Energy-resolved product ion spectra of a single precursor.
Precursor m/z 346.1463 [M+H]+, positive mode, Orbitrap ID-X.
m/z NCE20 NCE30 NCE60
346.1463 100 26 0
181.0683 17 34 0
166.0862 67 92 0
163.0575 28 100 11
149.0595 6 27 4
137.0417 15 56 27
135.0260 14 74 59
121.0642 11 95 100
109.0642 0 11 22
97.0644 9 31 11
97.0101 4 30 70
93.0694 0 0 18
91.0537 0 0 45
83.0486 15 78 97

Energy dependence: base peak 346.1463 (C19H24NO3S+) at low CE -> 121.0642 (C8H9O+) at high CE.
{"fragments": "181.0683 C10H13OS+; 166.0862 C9H12NO2+; 163.0575 C10H11S+; 149.0595 C9H9O2+; 137.0417 C8H9S+; 135.0260 C8H7S+; 121.0642 C8H9O+; 109.0642 C7H9O+", "formula": "C19H23NO3S", "smiles": "O(CC(=O)NCC1(c2ccsc2)CCOCC1)c1ccccc1C"}
